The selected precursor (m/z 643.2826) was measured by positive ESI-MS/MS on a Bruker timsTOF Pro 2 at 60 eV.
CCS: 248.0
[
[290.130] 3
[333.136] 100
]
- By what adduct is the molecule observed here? [2M+Na]+
- From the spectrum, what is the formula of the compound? C14H22N4O2S
- Identify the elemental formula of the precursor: C28H44N8NaO4S2+
- Give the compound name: 4-(2-tert-butyl-1,3-thiazole-4-carbonyl)-1,4-diazepane-1-carboxamide
- Give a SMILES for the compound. C(N)(=O)N1CCCN(C(=O)c2csc(C(C)(C)C)n2)CC1
